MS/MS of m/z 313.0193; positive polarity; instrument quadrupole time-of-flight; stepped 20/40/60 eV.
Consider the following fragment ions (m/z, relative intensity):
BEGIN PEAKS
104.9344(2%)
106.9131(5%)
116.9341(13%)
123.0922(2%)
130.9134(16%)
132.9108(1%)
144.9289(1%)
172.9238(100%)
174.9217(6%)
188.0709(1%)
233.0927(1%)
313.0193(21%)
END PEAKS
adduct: [M+H]+
formula: C12H13BrN2O3
smiles: O=C1NCC2C1CCCN2C(=O)c1ccoc1Br
